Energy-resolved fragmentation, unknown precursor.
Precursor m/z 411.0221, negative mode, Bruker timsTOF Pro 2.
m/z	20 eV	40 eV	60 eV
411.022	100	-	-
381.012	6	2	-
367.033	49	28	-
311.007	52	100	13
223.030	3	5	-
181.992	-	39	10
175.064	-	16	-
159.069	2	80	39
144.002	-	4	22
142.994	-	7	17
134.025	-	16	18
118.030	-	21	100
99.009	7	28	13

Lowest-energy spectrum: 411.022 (C17H13ClFN2O5S-) on top. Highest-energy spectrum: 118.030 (C7H4NO-) on top.
adduct	[M-H]-
fragments	367.033 C16H13ClFN2O3S-, 311.007 C13H9ClFN2O2S-, 181.992 C7H4NO3S-, 144.002 C6H4ClFN-, 118.030 C7H4NO-, 99.009 C4H3O3-
formula	C17H14ClFN2O5S
smiles	O=C(O)C1CC(=O)N(c2ccc(S(=O)(=O)Nc3cccc(Cl)c3F)cc2)C1
